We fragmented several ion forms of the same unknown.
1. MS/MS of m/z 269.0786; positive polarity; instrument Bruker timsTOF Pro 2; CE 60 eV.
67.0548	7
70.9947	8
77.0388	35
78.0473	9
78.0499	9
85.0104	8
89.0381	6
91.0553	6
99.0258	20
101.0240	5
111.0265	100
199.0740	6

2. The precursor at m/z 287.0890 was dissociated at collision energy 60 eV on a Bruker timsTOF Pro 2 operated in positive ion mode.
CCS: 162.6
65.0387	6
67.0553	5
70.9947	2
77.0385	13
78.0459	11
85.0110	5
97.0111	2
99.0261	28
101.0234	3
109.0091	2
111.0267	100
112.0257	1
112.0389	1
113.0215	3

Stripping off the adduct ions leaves 286.0819 from 269.0786 as [M+H-H2O]+, 286.0817 from 287.0890 as [M+H]+.
Question: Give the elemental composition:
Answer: C12H18N2O2S2
Question: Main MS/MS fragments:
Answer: from the [M+H]+ precursor, 111.0267 C6H7S+, 99.0261 C5H7S+, 85.0110 C4H5S+, 67.0553 C5H7+, 65.0387 C5H5+
Question: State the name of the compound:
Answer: 1-[(3-hydroxythiolan-3-yl)methyl]-3-[(3-methylthiophen-2-yl)methyl]urea
Question: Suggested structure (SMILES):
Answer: Cc1ccsc1CNC(=O)NCC1(O)CCSC1
